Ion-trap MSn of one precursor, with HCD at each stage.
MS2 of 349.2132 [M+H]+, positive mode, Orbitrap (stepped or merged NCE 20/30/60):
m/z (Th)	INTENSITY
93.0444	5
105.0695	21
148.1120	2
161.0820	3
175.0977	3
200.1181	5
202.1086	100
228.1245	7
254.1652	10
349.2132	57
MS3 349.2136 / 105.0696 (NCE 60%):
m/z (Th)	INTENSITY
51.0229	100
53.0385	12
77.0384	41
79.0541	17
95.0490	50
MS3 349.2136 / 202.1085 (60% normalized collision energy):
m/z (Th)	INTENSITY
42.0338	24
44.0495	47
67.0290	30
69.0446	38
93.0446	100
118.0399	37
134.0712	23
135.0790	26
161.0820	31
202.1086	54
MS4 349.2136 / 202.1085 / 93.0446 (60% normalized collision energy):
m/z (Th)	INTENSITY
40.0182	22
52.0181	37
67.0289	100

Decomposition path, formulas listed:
C20H25N6+, minus C12H16N6 gives C8H9+
C20H25N6+, minus C10H13N gives C10H12N5+, minus C5H7N3 gives C5H5N2+
Q: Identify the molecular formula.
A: C20H24N6
Q: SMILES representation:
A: c1cccc(CCN2CCN(c3cc(-n4cccn4)nc(C)n3)CC2)c1
